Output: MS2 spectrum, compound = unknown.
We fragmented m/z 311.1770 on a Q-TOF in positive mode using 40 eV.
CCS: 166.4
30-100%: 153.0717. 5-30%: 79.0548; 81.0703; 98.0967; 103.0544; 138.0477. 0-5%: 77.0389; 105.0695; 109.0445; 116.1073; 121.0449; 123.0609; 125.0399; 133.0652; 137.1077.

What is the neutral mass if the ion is [M+H]+? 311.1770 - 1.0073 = 310.1697 Da.
With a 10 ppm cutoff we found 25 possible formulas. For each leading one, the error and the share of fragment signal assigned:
C16H23FN2O3 +1.5 ppm, 100%
C19H22N2O2 +5.1 ppm, 96%
C14H20F2N6 -6.5 ppm, 45%
C24H22 -7.8 ppm, 88%
With C16H23FN2O3, the peak at m/z 121.0449 becomes C8H6F+; with C19H22N2O2 it stays unassigned.
Of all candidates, C16H23FN2O3 explains the product ions best (+1.5 ppm, RDBE 6).
Formulas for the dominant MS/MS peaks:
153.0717 C9H10FO+, loss of C7H14N2O2
138.0477 C8H7FO+, loss of C8H17N2O2
121.0449 C8H6F+, loss of C8H18N2O3
103.0544 C8H7+, loss of C8H17FN2O3
98.0967 C6H12N+, loss of C10H12FNO3
81.0703 C6H9+, loss of C10H15FN2O3
79.0548 C6H7+, loss of C10H17FN2O3
These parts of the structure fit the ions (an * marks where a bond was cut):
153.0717 *CCc1ccc(F)c(OC)c1
138.0477 *Cc1ccc(F)c(OC)c1
121.0449 *CCc1ccc(F)c(*)c1
98.0967 *NCC1CCC(*)C1
Structure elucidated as COc1cc(CCNC(=O)NCC2CCC(O)C2)ccc1F; its formula is C16H23FN2O3.
